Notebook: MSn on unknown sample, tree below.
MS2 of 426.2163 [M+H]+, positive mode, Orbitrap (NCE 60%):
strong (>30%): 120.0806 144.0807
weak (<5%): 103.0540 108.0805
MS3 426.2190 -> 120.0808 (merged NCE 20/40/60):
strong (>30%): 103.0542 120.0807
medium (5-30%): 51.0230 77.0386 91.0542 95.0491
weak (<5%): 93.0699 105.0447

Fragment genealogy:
C27H28N3O2+ -(C19H18N2O2)-> C8H10N+
formula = C27H27N3O2
smiles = C(=O)(Cc1c(C)[nH]c2ccccc12)NC(Cc1ccccc1)C(=O)N(C)c1ccccc1
name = pf74
